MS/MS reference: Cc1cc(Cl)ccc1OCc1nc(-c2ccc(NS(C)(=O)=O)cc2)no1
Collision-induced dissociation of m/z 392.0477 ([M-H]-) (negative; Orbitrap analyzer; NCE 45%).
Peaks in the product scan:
BEGIN PEAKS
78.9853|53
130.0404|225
131.0482|141
141.0105|22
194.0022|27
209.0255|999
END PEAKS
